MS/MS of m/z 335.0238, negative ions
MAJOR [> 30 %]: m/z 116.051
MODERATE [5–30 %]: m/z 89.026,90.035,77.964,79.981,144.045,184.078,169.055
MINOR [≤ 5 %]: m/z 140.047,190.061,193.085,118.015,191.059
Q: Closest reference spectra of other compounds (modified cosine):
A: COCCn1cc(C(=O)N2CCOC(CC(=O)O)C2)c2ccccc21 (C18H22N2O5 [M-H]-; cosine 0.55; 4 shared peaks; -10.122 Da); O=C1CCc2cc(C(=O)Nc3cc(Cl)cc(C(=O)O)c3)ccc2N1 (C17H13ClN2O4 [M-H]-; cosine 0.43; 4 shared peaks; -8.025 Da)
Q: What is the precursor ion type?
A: [M-H]-
Q: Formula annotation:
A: C15H13ClN2O3S
Q: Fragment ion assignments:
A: 116.051 C8H6N-; 79.981 H2NO2S-; 77.964 NO2S-
Q: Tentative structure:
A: NS(=O)(=O)c1ccc(C(=O)N2Cc3ccccc3C2)c(Cl)c1
Q: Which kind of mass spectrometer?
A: Bruker timsTOF Pro 2
Q: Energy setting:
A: 60 eV
Q: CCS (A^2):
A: 191.9
